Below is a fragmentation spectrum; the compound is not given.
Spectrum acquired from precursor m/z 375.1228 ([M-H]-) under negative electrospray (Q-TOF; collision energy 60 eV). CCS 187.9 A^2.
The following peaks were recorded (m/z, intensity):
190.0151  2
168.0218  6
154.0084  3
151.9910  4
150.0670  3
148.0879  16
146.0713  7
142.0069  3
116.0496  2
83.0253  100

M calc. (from [M-H]-): 375.1228 + 1.0073 = 376.1301 Da
Taking C18H21ClN4O3 from the 126 candidates at 10 ppm (-0.4 ppm error, RDBE 10).
Diagnostic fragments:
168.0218 C8H7ClNO-, loss of C10H13N3O2
151.9910 C7H3ClNO-, loss of C11H17N3O2
148.0879 C8H10N3-, loss of C10H10ClNO3
146.0713 C8H8N3-, loss of C10H12ClNO3
142.0069 C6H5ClNO-, loss of C12H15N3O2
83.0253 C3H3N2O-, loss of C15H17ClN2O2
Note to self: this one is Cc1nc(C2(NC(=O)CN3CCOc4ccc(Cl)cc43)CCCC2)no1, C18H21ClN4O3.
